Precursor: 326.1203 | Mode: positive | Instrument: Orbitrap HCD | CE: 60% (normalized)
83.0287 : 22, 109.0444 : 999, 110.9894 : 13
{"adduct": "[M+H]+", "neutral_mass": "325.1136", "candidate_formulas": "C8H19ClF3N5O3 (+0.5 ppm), C19H19NO2S (-1.9 ppm), C11H21ClFN5OS (-2.8 ppm), C12H19N7S2 (-4.0 ppm); 25 CHNOPSFCl formulas within 5 ppm", "formula": "C19H19NO2S", "smiles": "O=S(=O)(c1cccc(-c2ccccc2)c1)N1C2C=CCC1CC2"}
